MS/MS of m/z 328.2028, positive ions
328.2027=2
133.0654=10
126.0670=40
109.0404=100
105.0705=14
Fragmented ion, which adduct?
[M+H]+
What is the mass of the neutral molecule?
327.1947
Formula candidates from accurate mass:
C12H25N9S (+0.5 ppm), C11H27ClFN7O (+1.7 ppm), C19H25N3O2 (+2.6 ppm), C11H30ClN7S (-5.1 ppm), C14H31FNO4P (-6.0 ppm); 28 CHNOPSFCl formulas within 10 ppm
Formula:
C19H25N3O2
Structure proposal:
n1(C(CC)CC)nc(C)cc1C(=O)NC1COc2ccc(C)cc21
Compound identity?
3-methyl-N-(5-methyl-2,3-dihydro-1-benzofuran-3-yl)-1-(pentan-3-yl)-1H-pyrazole-5-carboxamide
Which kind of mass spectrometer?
Bruker timsTOF Pro 2
Collision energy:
20/40/60 eV combined
CCS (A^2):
186.7
